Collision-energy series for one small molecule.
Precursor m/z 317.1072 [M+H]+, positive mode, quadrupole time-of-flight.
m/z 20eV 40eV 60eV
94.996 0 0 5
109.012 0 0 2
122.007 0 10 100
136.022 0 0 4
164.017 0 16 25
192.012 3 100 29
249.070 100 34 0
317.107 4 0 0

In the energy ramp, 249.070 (C12H13N2O2S+) starts as the base peak and 122.007 (C6H4NS+) ends as it.
Propose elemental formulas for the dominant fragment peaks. 249.070 C12H13N2O2S+; 192.012 C9H6NO2S+; 164.017 C8H6NOS+; 122.007 C6H4NS+. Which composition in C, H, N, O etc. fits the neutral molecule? C15H16N4O2S. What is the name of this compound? N-[1-(1H-imidazol-1-yl)propan-2-yl]-3-oxo-3,4-dihydro-2H-1,4-benzothiazine-6-carboxamide. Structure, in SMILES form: CC(Cn1ccnc1)NC(=O)c1ccc2c(c1)NC(=O)CS2.
